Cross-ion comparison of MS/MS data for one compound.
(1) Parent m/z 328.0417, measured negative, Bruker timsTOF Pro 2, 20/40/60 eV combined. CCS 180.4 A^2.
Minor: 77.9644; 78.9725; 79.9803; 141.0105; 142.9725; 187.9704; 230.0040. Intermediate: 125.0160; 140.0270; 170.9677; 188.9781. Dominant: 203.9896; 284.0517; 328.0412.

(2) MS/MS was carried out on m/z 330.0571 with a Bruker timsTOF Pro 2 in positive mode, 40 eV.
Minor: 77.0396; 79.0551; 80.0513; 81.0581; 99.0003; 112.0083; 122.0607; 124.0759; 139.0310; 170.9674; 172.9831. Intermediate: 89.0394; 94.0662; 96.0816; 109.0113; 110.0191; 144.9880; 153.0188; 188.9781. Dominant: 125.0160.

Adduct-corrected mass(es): 329.0490 from 328.0417 as [M-H]-, 329.0498 from 330.0571 as [M+H]+.
Which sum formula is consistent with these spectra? C14H16ClNO4S
Major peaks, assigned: from the [M-H]- precursor, 284.0517 C13H15ClNO2S-; 203.9896 C7H7ClNO2S-; 188.9781 C7H6ClO2S-; 170.9677 C7H4ClOS-; 125.0160 C7H6Cl-
Output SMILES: Cc1cc(Cl)ccc1S(=O)(=O)N1CC2CC1(C(=O)O)C2C
